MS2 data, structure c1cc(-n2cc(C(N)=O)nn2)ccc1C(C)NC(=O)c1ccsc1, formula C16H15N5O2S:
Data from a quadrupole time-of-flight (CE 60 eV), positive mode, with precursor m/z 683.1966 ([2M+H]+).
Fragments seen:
strong (>30%): 120.0814 144.0811 170.0607 187.0876
medium (5-30%): 110.9910 146.0606 159.0918
CCS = 250.4
